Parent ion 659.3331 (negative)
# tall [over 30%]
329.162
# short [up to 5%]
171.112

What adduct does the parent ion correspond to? [2M-H]-
What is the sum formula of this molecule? C17H22N4O3
Write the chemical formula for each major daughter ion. 329.162 C17H21N4O3-
Instrument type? Bruker timsTOF Pro 2
CE: 20 eV
CCS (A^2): 248.1
